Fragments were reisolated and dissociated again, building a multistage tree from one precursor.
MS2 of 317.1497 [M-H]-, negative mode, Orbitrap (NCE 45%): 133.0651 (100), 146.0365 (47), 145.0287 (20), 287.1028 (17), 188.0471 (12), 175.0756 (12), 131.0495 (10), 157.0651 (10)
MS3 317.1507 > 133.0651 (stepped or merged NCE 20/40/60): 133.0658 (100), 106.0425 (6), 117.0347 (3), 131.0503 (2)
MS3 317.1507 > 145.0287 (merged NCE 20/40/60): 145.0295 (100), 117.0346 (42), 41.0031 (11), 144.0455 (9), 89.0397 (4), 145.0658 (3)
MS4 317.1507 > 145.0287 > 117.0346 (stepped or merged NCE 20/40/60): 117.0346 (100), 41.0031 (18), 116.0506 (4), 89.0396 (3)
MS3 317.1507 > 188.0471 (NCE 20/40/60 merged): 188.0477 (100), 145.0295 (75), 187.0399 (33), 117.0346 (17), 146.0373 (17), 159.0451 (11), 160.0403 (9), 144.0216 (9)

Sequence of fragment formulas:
C17H21N2O4- -(C8H12N2O3)-> C9H9O-
C17H21N2O4- -(C8H16N2O2)-> C9H5O2- -(CO)-> C8H5O-
C17H21N2O4- -(C6H13N2O)-> C11H8O3-
Q: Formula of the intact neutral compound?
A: C17H22N2O4
Q: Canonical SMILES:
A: C(C)(=O)C1=C(O)C(=O)N(CCN(C)C)C1c1ccccc1OC
